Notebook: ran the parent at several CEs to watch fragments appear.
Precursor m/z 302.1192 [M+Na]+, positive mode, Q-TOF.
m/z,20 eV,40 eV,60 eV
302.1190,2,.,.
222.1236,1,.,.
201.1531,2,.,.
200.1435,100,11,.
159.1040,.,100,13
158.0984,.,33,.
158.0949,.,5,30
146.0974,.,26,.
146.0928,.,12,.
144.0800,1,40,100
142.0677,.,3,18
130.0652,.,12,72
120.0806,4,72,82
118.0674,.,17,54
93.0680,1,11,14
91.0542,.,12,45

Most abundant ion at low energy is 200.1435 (C14H18N+); at high energy it is 144.0800 (C10H10N+).
Propose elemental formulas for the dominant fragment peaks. 200.1435 C14H18N+; 159.1040 C11H13N+; 144.0800 C10H10N+; 142.0677 C7H12NS+; 130.0652 C9H8N+; 120.0806 C8H10N+; 91.0542 C7H7+. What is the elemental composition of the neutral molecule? C15H21NO2S. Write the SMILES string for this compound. CS(=O)(=O)Cc1ccccc1NCC1CC2CC2C1.
